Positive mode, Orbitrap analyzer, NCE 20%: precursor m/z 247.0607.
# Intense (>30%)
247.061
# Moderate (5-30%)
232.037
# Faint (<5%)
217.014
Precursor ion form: [M+H]+. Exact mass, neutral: 246.0528. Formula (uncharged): C13H10O5. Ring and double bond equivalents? 9. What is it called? Isopimpinellin. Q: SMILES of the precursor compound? COc1c2ccoc2c(OC)c2oc(=O)ccc12. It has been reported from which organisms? Apium graveolens, Toddalia asiatica, among others.
